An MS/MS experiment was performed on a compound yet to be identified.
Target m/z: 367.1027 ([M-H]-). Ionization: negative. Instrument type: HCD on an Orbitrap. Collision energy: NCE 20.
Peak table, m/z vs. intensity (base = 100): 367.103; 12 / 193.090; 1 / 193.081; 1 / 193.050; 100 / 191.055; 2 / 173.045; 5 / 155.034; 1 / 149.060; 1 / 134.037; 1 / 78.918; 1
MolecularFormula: C17H20O9. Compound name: 3-Feruloylquinic acid. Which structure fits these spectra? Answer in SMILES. COc1cc(C=CC(=O)OC2CC(O)(C(=O)O)CC(O)C2O)ccc1O.
